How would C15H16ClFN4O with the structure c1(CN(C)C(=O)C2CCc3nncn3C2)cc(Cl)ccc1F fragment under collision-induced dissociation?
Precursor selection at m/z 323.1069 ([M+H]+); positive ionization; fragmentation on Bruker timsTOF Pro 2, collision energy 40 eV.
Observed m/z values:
323.1066 12% = C15H17ClFN4O+
228.0582 5% = C11H12ClFNO+
186.0488 23% = C9H10ClFN+
150.0666 7% = C7H8N3O+
143.0065 100% = C7H5ClF+
122.0720 13%
96.0562 4%
